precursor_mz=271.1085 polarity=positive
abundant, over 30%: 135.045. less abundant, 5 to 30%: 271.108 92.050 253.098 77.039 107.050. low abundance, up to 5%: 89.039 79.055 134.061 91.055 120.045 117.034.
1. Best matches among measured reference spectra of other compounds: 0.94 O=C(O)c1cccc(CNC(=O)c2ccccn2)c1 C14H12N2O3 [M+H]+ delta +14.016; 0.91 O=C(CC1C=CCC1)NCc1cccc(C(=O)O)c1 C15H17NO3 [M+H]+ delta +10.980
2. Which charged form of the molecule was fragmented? [M+H]+
3. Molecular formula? C15H14N2O3
4. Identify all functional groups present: carboxylic acid; amide; benzene ring; pyridine
5. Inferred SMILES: c1ccc(C(=O)O)cc1CNC(=O)c1cccc(C)n1
6. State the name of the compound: 3-{[(6-methylpyridin-2-yl)formamido]methyl}benzoic acid
7. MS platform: Bruker timsTOF Pro 2
8. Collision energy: stepped 20/40/60 eV
9. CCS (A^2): 167.7
